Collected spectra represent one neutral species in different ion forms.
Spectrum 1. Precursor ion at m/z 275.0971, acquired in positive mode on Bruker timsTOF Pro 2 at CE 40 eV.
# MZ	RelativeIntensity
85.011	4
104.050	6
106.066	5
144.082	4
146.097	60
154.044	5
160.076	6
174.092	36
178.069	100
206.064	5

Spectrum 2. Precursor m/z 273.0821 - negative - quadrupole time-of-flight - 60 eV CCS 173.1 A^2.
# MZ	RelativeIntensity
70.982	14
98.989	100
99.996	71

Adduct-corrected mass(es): 274.0898 from 275.0971 as [M+H]+, 274.0894 from 273.0821 as [M-H]-.
1. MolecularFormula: C13H14N4OS
2. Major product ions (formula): from the [M-H]- precursor, 99.996 C2H2N3S-
3. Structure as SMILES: O=C1C(Sc2nnc[nH]2)CCCN1c1ccccc1
